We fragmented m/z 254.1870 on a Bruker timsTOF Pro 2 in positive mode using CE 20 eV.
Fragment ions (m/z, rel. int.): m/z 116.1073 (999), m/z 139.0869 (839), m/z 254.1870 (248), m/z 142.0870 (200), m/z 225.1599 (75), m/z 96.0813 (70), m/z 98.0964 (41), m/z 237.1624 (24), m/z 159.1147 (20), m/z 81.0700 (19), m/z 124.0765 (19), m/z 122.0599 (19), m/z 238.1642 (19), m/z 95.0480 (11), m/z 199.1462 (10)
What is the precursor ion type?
[M+H]+
Proposed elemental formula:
C13H23N3O2
Putative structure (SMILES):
C1(N)CC12CC(NC(=O)N1CC(O)(C(C)C)C1)C2
